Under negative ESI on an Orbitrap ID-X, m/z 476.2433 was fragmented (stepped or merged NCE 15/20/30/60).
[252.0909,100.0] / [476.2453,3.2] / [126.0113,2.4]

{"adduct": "[M-H]-", "formula": "C24H36ClN5O3", "precursor_ion": "C24H35ClN5O3-", "fragments": "252.0909 C12H15ClN3O-", "smiles": "CCC(CC)C(=O)N1CCC(NC(=O)N2CCN(CC(=O)Nc3ccccc3Cl)CC2)CC1"}
